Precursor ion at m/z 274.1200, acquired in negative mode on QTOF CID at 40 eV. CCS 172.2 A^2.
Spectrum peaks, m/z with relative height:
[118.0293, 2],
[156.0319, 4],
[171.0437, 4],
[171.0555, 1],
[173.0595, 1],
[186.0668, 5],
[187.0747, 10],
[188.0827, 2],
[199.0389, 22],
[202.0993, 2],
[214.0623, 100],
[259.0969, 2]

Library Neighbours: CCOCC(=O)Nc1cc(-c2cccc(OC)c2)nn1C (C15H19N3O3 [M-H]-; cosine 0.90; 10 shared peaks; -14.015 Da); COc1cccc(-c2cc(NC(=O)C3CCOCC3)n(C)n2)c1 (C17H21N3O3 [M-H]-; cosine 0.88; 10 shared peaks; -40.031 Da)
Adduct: [M-H]-
Formula: C14H17N3O3
Fragments: 214.0623 C11H8N3O2-; 186.0668 C10H8N3O-
Smiles: COCC(=O)Nc1cc(-c2cccc(OC)c2)nn1C
